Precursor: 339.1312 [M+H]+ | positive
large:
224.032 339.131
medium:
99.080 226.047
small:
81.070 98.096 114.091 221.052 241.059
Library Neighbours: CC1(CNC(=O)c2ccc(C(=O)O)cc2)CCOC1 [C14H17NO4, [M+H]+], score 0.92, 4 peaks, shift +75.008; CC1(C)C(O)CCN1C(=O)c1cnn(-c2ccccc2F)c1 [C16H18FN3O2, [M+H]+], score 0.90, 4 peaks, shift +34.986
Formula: C17H17F3N2O2
Precursor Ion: C17H18F3N2O2+
Fragments: 226.047 C11H7F3NO+, 224.032 C11H5F3NO+, 99.080 C6H11O+, 81.070 C6H9+
Smiles: O=C(NCC1CCCOC1)c1cnc2ccccc2c1C(F)(F)F
Instrument: Orbitrap ID-X
Collision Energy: 20% (normalized)
